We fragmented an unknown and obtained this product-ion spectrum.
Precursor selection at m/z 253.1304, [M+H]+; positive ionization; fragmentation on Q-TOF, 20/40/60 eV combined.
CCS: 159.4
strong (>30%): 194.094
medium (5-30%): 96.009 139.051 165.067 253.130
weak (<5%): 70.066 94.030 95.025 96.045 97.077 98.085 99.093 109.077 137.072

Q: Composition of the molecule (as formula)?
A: C11H16N4O3
Q: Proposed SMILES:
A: CNC(=O)CN1CCN(C(=O)c2ccon2)CC1
